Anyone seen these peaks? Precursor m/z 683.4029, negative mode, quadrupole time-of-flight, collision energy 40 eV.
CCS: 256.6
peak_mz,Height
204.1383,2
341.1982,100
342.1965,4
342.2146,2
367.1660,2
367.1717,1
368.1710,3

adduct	[2M-H]-
neutral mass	342.2056
formula	C19H26N4O2
fragments	341.1982 C19H25N4O2-
smiles	Cc1cc(NC(=O)N2CCC(CCc3ccc(O)cc3)CC2)n(C)n1
